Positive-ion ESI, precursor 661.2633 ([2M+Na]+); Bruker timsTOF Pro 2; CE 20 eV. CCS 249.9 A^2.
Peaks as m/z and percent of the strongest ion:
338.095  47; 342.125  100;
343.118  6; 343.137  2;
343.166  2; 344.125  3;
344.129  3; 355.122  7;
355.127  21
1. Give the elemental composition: C16H21N3O2S
2. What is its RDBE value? 8
